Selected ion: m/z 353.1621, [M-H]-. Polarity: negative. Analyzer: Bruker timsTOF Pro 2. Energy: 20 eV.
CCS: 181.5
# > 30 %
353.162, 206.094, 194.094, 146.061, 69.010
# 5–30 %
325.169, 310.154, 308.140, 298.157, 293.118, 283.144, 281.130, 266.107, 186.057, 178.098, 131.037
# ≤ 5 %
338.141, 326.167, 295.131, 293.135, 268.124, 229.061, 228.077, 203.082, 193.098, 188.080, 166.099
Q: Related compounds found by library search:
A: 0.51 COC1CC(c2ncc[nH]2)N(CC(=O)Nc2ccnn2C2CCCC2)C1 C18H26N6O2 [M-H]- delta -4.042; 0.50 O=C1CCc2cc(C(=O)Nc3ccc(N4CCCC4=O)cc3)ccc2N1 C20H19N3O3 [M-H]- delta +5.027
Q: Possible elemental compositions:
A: C19H22N4O3 (+0.5 ppm), C19H30O2S2 (+1.8 ppm), C17H19FN8 (-6.5 ppm), C12H27N4O6P (+7.2 ppm); 53 CHNOPSFCl formulas within 10 ppm
Q: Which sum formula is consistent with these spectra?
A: C19H22N4O3
Q: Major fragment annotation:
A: 325.169 C18H21N4O2-; 308.140 C18H18N3O2-; 283.144 C17H19N2O2-; 206.094 C10H12N3O2-; 194.094 C9H12N3O2-; 178.098 C9H12N3O-; 146.061 C9H8NO-; 69.010 C2HN2O-
Q: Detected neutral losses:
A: CO (carbon monoxide) to 325.169; CH3NO (formamide (or NH3 + CO)) to 308.140
Q: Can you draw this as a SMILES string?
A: COc1ccc2[nH]cc(CC(=O)N3CCCCCC3c3ncon3)c2c1
